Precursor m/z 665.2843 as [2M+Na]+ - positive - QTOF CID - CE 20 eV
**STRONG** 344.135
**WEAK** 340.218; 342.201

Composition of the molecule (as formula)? C19H19N3O2
